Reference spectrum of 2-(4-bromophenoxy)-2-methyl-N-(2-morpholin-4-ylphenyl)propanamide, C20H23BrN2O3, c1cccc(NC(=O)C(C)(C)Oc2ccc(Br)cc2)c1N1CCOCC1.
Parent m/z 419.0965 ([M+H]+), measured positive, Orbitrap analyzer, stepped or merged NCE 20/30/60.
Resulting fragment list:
119.0605=569 = C7H7N2+
145.0762=305 = C9H9N2+
147.0918=217 = C9H11N2+
163.0868=654 = C9H11N2O+
177.1025=222 = C10H13N2O+
178.1103=255 = C10H14N2O+
205.1337=303 = C12H17N2O+
219.1494=699 = C13H19N2O+
230.1415=252 = C14H18N2O+
247.1442=428 = C14H19N2O2+
248.1519=1000 = C14H20N2O2+
419.0969=778 = C20H24BrN2O3+
